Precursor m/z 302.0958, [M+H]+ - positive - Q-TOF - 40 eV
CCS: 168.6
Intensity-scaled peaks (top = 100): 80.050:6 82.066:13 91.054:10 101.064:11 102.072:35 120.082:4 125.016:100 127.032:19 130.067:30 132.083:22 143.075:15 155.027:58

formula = C14H17ClFNO3
smiles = Cc1c(Cl)cccc1OCC(=O)N1CC(F)CC1CO
name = 2-(3-chloro-2-methylphenoxy)-1-[(2S,4S)-4-fluoro-2-(hydroxymethyl)pyrrolidin-1-yl]ethan-1-one
